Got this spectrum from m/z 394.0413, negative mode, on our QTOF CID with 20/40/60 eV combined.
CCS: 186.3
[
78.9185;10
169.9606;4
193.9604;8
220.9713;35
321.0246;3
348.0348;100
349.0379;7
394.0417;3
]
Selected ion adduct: [M+HCOO]-
Which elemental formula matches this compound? C15H16BrN3O2
Main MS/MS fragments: 348.0348 C15H15BrN3O2-, 220.9713 C9H6BrN2-, 78.9185 Br-
Determine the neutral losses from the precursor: CH2O2 (formic acid from the adduct) to 348.0348
Suggested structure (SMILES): O=C(NCC1CCOC1)c1cnn(-c2ccc(Br)cc2)c1
